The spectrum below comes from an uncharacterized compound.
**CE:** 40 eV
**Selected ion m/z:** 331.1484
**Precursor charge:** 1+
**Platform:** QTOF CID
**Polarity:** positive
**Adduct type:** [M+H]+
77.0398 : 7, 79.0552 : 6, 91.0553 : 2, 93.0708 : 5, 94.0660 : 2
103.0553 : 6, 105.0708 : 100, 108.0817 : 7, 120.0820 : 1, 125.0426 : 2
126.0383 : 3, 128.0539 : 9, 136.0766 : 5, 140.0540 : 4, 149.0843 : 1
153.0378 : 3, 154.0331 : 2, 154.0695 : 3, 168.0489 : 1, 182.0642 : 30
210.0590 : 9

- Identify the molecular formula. C18H22N2O2S
- Which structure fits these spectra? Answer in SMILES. CC(NC(=O)CSCc1noc2c1CCCC2)c1ccccc1
